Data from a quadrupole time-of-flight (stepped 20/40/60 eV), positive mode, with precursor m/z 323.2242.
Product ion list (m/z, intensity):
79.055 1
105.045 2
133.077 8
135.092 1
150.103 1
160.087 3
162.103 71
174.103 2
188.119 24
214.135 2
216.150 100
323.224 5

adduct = [M+H]+
formula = C20H26N4
smiles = CN(c1ccccc1)C1CCN(c2ncc3c(n2)CCCC3)CC1
